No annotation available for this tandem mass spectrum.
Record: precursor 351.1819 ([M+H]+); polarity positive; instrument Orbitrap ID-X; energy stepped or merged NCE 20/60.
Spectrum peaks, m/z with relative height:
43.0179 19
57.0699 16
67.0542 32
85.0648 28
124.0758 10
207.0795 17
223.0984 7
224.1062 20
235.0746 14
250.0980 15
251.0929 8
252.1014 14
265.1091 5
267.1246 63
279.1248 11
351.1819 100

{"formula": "C20H22N4O2", "smiles": "COc1cccc(Nc2nc(NCC3CCCO3)c3ccccc3n2)c1"}
